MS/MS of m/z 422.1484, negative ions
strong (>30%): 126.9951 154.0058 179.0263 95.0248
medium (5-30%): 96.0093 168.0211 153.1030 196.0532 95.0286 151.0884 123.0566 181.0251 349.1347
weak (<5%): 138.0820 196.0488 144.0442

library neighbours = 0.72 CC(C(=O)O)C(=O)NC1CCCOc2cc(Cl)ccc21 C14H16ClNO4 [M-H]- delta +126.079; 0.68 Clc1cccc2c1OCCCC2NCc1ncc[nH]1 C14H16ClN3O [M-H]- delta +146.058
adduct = [M+HCOO]-
formula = C19H24ClN3O3
fragments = 179.0263 C10H8ClO-; 154.0058 C7H5ClNO-; 126.9951 C6H4ClO-
smiles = CC(C)(C)c1noc(CCC(=O)NC2CCCOc3cc(Cl)ccc32)n1
instrument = Bruker timsTOF Pro 2
collision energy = 60 eV
ccs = 207.8
